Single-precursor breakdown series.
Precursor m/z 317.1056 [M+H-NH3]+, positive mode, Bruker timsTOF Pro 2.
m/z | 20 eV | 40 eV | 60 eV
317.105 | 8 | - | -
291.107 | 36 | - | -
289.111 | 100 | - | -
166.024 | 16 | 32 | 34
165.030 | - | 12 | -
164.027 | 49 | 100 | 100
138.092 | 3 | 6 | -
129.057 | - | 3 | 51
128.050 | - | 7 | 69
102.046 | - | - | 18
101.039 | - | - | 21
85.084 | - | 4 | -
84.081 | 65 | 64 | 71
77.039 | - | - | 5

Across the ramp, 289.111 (C16H18ClN2O+) is the base peak at the low end and 164.027 (C9H7ClN+) at the high end.
Fragments	289.111 C16H18ClN2O+, 164.027 C9H7ClN+, 129.057 C9H7N+, 128.050 C9H6N+, 101.039 C8H5+, 84.081 C5H10N+
Formula	C17H20ClN3O2
Smiles	NC(=O)C1CCCCN1C(=O)CCn1ccc2cc(Cl)ccc21
